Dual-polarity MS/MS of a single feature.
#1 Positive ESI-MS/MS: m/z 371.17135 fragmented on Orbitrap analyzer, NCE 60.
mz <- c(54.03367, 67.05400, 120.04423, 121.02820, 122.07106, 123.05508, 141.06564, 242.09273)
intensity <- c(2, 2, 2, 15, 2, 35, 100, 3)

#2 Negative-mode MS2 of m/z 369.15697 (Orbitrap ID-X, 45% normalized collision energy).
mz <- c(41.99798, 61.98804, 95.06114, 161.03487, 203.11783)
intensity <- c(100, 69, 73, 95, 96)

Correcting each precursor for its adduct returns 370.1641 from 371.17135 as [M+H]+, 370.1642 from 369.15697 as [M-H]-.
Question: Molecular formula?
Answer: C19H22N4O4
Question: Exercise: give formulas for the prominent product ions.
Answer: from the [M-H]- precursor, 161.03487 C8H5N2O2-; 95.06114 C5H7N2-; 41.99798 CNO-
Question: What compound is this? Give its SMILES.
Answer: Cc1cc(C(=O)Nc2ccc(C(=O)N3CCC(C(=O)O)CC3)cc2)nn1C
